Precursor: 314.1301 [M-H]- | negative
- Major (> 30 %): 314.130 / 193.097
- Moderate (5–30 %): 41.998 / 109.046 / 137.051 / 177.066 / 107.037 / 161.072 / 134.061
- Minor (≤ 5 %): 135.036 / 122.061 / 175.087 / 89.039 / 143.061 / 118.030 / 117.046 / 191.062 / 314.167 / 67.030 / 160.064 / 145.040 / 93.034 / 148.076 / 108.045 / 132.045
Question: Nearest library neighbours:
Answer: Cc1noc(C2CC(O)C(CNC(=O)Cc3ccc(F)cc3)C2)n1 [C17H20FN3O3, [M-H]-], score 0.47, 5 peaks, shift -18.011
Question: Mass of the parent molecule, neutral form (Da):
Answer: 315.1383
Question: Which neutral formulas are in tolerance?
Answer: C14H22ClF4N (-1.0 ppm), C12H18F5N3O (+1.2 ppm), C17H18FN3O2 (-2.9 ppm); 19 CHNOPSFCl formulas within 5 ppm
Question: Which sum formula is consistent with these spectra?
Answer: C17H18FN3O2
Question: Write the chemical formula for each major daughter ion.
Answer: 193.097 C10H13N2O2-; 137.051 C7H6FN2-; 41.998 CNO-
Question: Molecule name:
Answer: N'-(4-fluorobenzylidene)-2-(2-methoxyanilino)propanohydrazide
Question: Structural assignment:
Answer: c1cc(F)ccc1C=NNC(=O)C(C)Nc1ccccc1OC
Question: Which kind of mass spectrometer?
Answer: Orbitrap ID-X, MSn scans merged into one pseudo-MS2
Question: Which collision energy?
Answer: stepped or merged NCE 20/30/40/60
